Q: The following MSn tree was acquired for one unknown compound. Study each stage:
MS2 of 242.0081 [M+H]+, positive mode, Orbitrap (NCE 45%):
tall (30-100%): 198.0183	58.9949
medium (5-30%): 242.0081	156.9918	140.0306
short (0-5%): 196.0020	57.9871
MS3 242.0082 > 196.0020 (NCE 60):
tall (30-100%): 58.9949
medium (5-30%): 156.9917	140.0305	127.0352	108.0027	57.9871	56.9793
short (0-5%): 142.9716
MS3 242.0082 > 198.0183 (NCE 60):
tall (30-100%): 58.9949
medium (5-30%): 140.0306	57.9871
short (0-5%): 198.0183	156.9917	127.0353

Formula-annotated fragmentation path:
C10H6F2NO2S+ -(CH2O2)-> C9H4F2NS+
C10H6F2NO2S+ -(CO2)-> C9H6F2NS+
formula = C10H5F2NO2S
name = 2-(3,4-difluorophenyl)-1,3-thiazole-5-carboxylic acid
smiles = O=C(O)c1cnc(-c2ccc(F)c(F)c2)s1
